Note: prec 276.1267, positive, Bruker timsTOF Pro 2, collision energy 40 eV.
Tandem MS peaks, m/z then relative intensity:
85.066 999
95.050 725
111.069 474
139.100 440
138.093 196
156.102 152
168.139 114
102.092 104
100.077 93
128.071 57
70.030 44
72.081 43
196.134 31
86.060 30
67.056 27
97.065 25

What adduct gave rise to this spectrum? [M+H]+. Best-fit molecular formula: C12H21NO4S. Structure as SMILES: CC1COCCN1C(=O)C1(S(C)(=O)=O)CCCC1.
